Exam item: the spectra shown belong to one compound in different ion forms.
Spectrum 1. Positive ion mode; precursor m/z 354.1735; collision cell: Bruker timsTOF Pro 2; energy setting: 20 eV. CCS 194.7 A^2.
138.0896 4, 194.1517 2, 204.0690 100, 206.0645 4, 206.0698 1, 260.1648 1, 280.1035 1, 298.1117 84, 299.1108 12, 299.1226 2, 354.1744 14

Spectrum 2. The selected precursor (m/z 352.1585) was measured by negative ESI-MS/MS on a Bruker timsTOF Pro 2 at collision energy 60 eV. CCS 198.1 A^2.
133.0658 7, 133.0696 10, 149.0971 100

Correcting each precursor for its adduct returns 353.1662 from 354.1735 as [M+H]+; 353.1658 from 352.1585 as [M-H]-.
Give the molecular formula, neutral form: C18H27NO4S
Annotate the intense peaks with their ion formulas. from the [M-H]- precursor, 149.0971 C10H13O-, 133.0658 C9H9O-
Which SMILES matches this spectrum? CC(C)(C)c1ccc(OCCNC(=O)CC2CCS(=O)(=O)C2)cc1
